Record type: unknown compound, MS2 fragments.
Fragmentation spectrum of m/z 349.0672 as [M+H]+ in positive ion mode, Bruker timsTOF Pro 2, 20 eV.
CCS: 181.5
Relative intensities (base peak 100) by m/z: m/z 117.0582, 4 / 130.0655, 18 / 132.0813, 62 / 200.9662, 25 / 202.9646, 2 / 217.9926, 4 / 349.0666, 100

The [M+H]+ assignment implies a neutral mass of 349.0672 - 1.0073 = 348.0599 Da.
Elemental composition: C15H17BrN4O, +3.9 ppm, RDBE 9.
Peak-by-peak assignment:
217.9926 C6H9BrN3O+, loss of C9H9N
200.9662 C6H6BrN2O+, loss of C9H12N2
132.0813 C9H10N+, loss of C6H8BrN3O
130.0655 C9H8N+, loss of C6H10BrN3O
117.0582 C8H7N+, loss of C7H11BrN3O
Putative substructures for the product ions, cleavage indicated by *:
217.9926 *NC(=O)c1nn(CC)cc1Br
200.9662 *C(=O)c1nn(CC)cc1Br
132.0813 *C(c1cccnc1)C1CC1
130.0655 *C(c1cccnc1)C1CC1
This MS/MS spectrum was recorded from CCn1cc(Br)c(C(=O)NC(c2cccnc2)C2CC2)n1, which has the formula C15H17BrN4O.
Stereochemistry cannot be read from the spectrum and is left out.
